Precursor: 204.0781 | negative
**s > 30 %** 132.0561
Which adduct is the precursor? [M-H]-
Determine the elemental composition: C10H11N3O2
What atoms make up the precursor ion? C10H10N3O2-
Does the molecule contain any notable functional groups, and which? carboxylic acid, pyridine, pyrazole
What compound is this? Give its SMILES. Cc1cnc2nn(CCC(=O)O)cc2c1
Instrument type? Orbitrap ID-X
CE: NCE 20%
